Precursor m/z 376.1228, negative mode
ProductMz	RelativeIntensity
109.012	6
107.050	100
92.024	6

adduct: [M+HCOO]-
neutral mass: 331.1242
formula: C18H21NO3S
precursor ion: C19H22NO5S-
groups: amide; benzene ring; thiophene
smiles: Cc1cccc(OC(C)CNC(=O)c2cc3c(s2)CCOC3)c1
instrument: Bruker timsTOF Pro 2
collision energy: 60 eV
ccs: 195.9
